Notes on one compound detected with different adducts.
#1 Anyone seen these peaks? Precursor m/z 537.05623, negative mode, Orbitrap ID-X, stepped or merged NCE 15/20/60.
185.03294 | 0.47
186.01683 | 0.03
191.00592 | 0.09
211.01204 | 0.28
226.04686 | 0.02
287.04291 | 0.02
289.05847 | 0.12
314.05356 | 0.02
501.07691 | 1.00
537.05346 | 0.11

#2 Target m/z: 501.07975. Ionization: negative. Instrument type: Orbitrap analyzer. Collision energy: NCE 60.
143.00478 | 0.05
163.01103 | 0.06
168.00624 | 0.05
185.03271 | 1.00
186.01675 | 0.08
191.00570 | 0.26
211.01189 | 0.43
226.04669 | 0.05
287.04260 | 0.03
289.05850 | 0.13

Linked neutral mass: 502.0868 from 537.05623 as [M+Cl]-, 502.0870 from 501.07975 as [M-H]-
What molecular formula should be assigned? C24H12F6N4O2. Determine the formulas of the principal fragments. from the [M+Cl]- precursor, 501.07691 C24H11F6N4O2-, 211.01204 C9H2F3N2O-, 191.00592 C9HF2N2O-, 186.01683 C8H3F3NO-, 185.03294 C8H4F3N2-. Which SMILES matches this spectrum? N#Cc1ccc(NC(=O)c2cccc(C(=O)Nc3ccc(C#N)c(C(F)(F)F)c3)c2)cc1C(F)(F)F. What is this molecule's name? DJ-V-159.
